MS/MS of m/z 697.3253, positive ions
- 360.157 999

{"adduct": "[2M+Na]+", "neutral_mass": "337.1678", "formula": "C21H23NO3", "instrument": "Bruker timsTOF Pro 2", "collision_energy": "20 eV", "ccs": "249.3"}
